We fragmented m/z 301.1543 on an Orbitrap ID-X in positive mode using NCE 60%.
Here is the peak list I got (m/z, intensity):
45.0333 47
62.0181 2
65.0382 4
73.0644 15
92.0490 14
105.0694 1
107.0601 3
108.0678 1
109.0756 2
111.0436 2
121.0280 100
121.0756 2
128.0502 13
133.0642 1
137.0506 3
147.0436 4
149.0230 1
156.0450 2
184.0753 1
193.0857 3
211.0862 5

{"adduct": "[M+H]+", "neutral_mass": "300.1474", "formula": "C17H20N2O3", "fragments": "121.0280 C7H5O2+; 73.0644 C4H9O+; 45.0333 C2H5O+", "smiles": "CCOCCOc1ccc(C(=O)NCc2cccnc2)cc1"}
